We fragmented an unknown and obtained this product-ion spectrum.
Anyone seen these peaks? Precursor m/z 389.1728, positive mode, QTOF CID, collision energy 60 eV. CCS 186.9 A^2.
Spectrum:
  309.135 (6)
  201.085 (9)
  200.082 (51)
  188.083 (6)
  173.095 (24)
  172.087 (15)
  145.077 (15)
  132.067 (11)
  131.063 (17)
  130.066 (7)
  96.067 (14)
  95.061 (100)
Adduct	[M+H]+
Formula	C21H20N6O2
Smiles	Cc1cc(C)n(-c2ccc(C(=O)Nc3ccc(Oc4cc(C)[nH]n4)cc3)cn2)n1
